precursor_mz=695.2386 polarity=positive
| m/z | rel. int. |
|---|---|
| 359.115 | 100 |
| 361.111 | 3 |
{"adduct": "[2M+Na]+", "neutral_mass": "336.1241", "formula": "C17H21ClN2O3", "instrument": "Bruker timsTOF Pro 2", "collision_energy": "60 eV", "ccs": "256.7"}
